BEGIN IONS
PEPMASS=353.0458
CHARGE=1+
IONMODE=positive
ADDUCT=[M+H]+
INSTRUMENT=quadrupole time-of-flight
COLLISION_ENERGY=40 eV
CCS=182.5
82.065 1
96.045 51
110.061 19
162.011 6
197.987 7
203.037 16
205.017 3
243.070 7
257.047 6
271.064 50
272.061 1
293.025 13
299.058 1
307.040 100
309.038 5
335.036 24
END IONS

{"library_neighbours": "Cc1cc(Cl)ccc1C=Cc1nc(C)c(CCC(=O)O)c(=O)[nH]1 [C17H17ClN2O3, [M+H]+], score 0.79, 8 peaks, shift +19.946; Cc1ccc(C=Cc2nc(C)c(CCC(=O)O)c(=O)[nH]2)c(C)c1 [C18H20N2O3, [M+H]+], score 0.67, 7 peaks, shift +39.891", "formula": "C16H14Cl2N2O3", "fragments": "335.036 C16H13Cl2N2O2+, 307.040 C15H13Cl2N2O+, 293.025 C14H11Cl2N2O+, 271.064 C15H12ClN2O+, 243.070 C14H12ClN2+", "smiles": "c1(CCC(=O)O)c(C)nc(C=Cc2c(Cl)cccc2Cl)[nH]c1=O"}
